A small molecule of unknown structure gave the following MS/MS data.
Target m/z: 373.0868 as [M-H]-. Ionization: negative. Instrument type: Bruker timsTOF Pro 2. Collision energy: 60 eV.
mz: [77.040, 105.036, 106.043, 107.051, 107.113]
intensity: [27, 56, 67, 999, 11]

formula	C18H18N2O5S
smiles	Cc1ccc(OCCNS(=O)(=O)c2ccc3c(c2)C(=O)N(C)C3=O)cc1
